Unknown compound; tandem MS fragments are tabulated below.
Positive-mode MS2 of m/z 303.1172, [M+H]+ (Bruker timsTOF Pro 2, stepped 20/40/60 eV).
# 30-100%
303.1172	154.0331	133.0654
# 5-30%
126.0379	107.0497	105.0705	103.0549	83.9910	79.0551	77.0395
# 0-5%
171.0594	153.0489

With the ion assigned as [M+H]+, the free molecule has mass 303.1172 - 1.0073 = 302.1099.
Mass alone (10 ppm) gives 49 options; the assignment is C16H18N2O2S, error +3.4 ppm, RDBE 9.
Explaining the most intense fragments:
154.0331 C7H8NOS+, loss of C9H11NO
133.0654 C9H9O+, loss of C7H10N2OS
126.0379 C6H8NS+, loss of C10H11NO2
107.0497 C7H7O+, loss of C9H12N2OS
105.0705 C8H9+, loss of C8H10N2O2S
83.9910 C3H2NS+, loss of C13H17NO2
77.0395 C6H5+, loss of C10H14N2O2S; phenyl
Rough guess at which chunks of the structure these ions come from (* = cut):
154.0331 *C(=O)c1csc(C(C)C)n1
133.0654 *C1COc2ccccc2C1
126.0379 *c1csc(C(C)C)n1
83.9910 *c1csc(*)n1
We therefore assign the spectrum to CC(C)c1nc(C(=O)NC2COc3ccccc3C2)cs1, a compound of formula C16H18N2O2S.
